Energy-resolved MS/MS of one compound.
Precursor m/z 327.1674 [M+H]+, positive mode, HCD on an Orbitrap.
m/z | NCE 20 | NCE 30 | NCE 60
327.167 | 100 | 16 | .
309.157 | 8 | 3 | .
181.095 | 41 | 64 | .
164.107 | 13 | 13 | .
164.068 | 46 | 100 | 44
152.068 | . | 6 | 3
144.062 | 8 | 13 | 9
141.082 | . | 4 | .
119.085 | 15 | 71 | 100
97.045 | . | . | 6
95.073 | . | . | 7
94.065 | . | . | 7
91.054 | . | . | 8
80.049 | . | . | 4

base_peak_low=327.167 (C17H22F3N2O+); base_peak_high=119.085 (C9H11+)
- Major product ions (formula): 181.095 C7H12F3N2+; 164.107 C10H14NO+; 164.068 C7H9F3N+; 144.062 C7H8F2N+; 119.085 C9H11+
- Assigned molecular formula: C17H21F3N2O
- Propose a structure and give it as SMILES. c1(CC(=O)NCC23CNCC2(C(F)(F)F)C3)cccc(CC)c1
